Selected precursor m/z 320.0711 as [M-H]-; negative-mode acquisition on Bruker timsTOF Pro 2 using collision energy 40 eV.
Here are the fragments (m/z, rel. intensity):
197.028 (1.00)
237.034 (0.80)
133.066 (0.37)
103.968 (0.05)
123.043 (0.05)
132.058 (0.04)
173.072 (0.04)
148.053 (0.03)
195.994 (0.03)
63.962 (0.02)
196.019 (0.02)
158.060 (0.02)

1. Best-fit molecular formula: C14H15N3O4S
2. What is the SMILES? CC1Cc2cc(S(=O)(=O)Nc3nnc(C4CC4)o3)ccc2O1
